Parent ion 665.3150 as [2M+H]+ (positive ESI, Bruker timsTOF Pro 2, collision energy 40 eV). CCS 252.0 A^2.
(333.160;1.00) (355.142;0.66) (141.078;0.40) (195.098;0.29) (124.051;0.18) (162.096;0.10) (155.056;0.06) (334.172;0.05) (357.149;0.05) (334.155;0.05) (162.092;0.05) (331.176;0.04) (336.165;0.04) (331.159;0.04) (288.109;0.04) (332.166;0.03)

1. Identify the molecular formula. C21H20N2O2
2. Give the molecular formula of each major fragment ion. 333.160 C21H21N2O2+, 162.092 C10H12NO+
3. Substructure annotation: amide; benzene ring
4. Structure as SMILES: c1ccc2ccccc2c1C(=O)NCc1ccc(C(=O)N(C)C)cc1
